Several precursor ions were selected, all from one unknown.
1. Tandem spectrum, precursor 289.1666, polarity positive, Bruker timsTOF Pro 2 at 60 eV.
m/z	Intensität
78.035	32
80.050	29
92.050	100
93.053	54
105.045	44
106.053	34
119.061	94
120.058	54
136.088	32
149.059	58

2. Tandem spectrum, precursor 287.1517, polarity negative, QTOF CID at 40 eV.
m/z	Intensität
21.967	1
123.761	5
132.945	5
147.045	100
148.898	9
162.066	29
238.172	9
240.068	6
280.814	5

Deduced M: 288.1593 from 289.1666 as [M+H]+; 288.1590 from 287.1517 as [M-H]-.
formula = C15H20N4O2
fragments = from the [M+H]+ precursor, 120.058 C6H6N3+, 119.061 C7H7N2+, 106.053 C6H6N2+, 105.045 C6H5N2+, 92.050 C6H6N+
smiles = CCC1(NC(=O)Nc2cc(-c3ccco3)nn2C)CCC1
name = 3-(1-ethylcyclobutyl)-1-[3-(furan-2-yl)-1-methyl-1H-pyrazol-5-yl]urea
